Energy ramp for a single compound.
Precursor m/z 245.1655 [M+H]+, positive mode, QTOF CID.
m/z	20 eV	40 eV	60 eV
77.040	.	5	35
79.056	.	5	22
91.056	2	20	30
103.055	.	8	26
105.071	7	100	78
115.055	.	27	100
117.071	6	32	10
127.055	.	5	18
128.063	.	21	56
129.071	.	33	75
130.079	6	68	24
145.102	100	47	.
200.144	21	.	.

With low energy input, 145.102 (C11H13+) is the prominent product ion; with high energy input, 115.055 (C9H7+) is.
Formula: C15H20N2O
Name: 1-{[3-(4-methylphenyl)cyclobutyl]amino}cyclopropane-1-carboxamide
Smiles: Cc1ccc(C2CC(NC3(C(N)=O)CC3)C2)cc1
